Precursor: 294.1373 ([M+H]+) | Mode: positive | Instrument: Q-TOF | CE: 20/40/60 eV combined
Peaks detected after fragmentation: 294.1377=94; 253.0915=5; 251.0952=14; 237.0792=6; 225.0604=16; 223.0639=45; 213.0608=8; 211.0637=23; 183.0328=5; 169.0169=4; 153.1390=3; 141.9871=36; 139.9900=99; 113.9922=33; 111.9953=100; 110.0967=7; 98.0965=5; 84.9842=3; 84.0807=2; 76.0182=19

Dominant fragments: 223.0639 C11H12ClN2O+, 139.9900 C6H3ClNO+, 111.9953 C5H3ClN+
Which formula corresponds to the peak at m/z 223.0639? C11H12ClN2O+
So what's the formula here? C15H20ClN3O
Inferred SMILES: CC1CN(C(=O)c2cncc(Cl)c2)CCN(C2CC2)C1
